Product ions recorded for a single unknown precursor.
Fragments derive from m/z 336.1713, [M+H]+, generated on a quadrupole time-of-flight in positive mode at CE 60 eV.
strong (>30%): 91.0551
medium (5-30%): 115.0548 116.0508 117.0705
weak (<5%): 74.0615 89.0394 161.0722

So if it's [M+H]+, the molecule itself is 336.1713 - 1.0073 = 335.1640 Da.
formula_candidates=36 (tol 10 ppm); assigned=C20H21N3O2; error=+1.9 ppm; rdbe=12
Main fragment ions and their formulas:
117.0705 C9H9+, loss of C11H13N3O2
116.0508 C8H6N+, loss of C12H16N2O2
115.0548 C9H7+, loss of C11H15N3O2
91.0551 C7H7+, loss of C13H15N3O2; benzyl/tropylium
89.0394 C7H5+, loss of C13H17N3O2
Substructure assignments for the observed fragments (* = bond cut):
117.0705 *CC(*)Cc1ccccc1
116.0508 *Cc1cccc(C#N)c1
115.0548 *CC(*)Cc1ccccc1
91.0551 *Cc1ccccc1
Match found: C20H21N3O2 / N#Cc1cccc(CNC(=O)N2CCOC(Cc3ccccc3)C2)c1
